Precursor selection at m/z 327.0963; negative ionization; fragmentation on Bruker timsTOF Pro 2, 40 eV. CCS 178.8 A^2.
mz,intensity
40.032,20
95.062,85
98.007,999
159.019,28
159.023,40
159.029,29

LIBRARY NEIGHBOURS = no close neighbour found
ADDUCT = [M-H]-
NEUTRAL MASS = 328.1028
FORMULA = C13H20N4O2S2
GROUPS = sulfonamide, pyrazole, thiazole
SMILES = CCn1cc(S(=O)(=O)NC(C)(CC)c2nc(C)cs2)cn1
NAME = 1-ethyl-N-[2-(4-methyl-1,3-thiazol-2-yl)butan-2-yl]-1H-pyrazole-4-sulfonamide
